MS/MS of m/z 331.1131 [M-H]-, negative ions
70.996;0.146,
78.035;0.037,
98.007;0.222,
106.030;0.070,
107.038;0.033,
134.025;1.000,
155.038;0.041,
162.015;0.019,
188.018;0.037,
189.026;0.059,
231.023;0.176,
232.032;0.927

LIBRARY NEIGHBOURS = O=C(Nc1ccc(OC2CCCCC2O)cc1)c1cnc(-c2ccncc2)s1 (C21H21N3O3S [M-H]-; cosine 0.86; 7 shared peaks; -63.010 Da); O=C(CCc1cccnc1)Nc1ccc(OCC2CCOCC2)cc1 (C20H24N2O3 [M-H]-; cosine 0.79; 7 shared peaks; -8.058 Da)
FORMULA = C17H20N2O3S
FRAGMENTS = 232.032 C11H8N2O2S-; 134.025 C7H4NO2-; 98.007 C4H4NS-
SMILES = C1CCCC(O)C1Oc1ccc(NC(=O)c2scnc2C)cc1
INSTRUMENT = Bruker timsTOF Pro 2
COLLISION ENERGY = 40 eV
CCS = 187.9
